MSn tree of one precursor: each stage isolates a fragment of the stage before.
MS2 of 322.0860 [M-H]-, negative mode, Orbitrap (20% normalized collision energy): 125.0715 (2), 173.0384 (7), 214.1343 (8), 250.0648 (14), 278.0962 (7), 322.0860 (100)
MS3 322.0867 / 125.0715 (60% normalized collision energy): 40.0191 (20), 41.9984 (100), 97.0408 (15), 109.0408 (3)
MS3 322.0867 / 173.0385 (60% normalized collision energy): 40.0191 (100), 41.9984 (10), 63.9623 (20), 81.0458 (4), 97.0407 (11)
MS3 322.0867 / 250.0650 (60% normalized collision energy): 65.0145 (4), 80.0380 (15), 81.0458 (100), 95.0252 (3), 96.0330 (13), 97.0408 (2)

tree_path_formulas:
C14H16N3O4S-, minus C8H7NO2 gives C6H9N2O2S-
C14H16N3O4S-, minus C3H4O2 gives C11H12N3O2S-
{"formula": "C14H17N3O4S", "smiles": "C(C)n1cc(S(=O)(=O)NCc2ccc(C(=O)O)cc2)nc1C"}
